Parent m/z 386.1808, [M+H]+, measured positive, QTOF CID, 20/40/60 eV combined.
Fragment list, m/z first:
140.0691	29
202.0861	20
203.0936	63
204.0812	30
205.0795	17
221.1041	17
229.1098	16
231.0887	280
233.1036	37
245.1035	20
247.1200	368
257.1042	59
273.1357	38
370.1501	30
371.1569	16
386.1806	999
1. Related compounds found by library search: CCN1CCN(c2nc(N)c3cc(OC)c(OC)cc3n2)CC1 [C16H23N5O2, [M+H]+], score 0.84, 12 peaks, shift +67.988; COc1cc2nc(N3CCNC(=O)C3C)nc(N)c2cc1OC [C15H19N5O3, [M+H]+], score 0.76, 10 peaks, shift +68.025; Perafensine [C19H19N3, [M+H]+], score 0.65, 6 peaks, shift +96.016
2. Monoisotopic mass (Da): 385.1726
3. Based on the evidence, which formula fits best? C17H22F3N5O2
4. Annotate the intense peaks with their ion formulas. 257.1042 C13H13N4O2+; 247.1200 C12H15N4O2+; 231.0887 C11H11N4O2+
5. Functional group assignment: methoxy; tertiary amine; benzene ring; piperazine; pyrimidine; trifluoromethyl
6. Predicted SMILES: COc1cc2nc(N3CCN(C(C)C(F)(F)F)CC3)nc(N)c2cc1OC
7. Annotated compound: 6,7-dimethoxy-2-[4-(1,1,1-trifluoropropan-2-yl)piperazin-1-yl]quinazolin-4-amine
